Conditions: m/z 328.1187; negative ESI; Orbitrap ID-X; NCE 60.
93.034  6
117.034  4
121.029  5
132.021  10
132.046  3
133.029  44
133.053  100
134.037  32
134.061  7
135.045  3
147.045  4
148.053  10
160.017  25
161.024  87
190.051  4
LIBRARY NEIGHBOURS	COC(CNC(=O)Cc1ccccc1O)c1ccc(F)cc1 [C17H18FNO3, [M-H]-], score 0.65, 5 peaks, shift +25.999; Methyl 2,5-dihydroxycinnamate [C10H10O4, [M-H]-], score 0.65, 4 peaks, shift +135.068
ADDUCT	[M-H]-
FORMULA	C18H19NO5
FRAGMENTS	161.024 C9H5O3-, 160.017 C9H4O3-, 148.053 C9H8O2-, 134.061 C8H8NO-, 134.037 C8H6O2-, 133.053 C8H7NO-, 133.029 C8H5O2-, 132.021 C8H4O2-
RDBE	10
CLASS	Hydroxycinnamic acids and derivatives
SMILES	COc1cc(C=CC(=O)NCC(O)c2ccc(O)cc2)ccc1O
NAME	N-Feruloyloctopamine
